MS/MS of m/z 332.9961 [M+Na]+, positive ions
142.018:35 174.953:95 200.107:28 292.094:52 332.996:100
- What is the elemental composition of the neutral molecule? C11H11BrN4O2
- Which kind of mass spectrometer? Orbitrap ID-X
- Energy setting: stepped or merged NCE 20/30/60
